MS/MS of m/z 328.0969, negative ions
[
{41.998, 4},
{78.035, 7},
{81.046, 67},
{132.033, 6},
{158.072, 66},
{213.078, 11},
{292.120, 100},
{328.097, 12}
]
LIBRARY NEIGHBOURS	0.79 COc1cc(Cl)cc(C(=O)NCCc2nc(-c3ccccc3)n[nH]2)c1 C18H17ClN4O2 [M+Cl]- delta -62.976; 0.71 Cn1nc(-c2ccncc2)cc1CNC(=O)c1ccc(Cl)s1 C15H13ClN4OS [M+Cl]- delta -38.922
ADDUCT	[M+Cl]-
NEUTRAL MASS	293.1277
CANDIDATE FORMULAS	C12H20FNO6 (+0.1 ppm), C16H15N5O (-0.6 ppm), C13H16FN5O2 (-4.4 ppm); 12 CHNOPSFCl formulas within 5 ppm
FORMULA	C16H15N5O
FRAGMENTS	292.120 C16H14N5O-; 213.078 C11H9N4O-; 158.072 C9H8N3-; 81.046 C4H5N2-; 78.035 C5H4N-; 41.998 CNO-
SMILES	Cc1nccn1-c1ccc(CNC(=O)c2cccnc2)cn1
INSTRUMENT	Orbitrap ID-X, MSn scans merged into one pseudo-MS2
COLLISION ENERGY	merged NCE 15/20/40/60
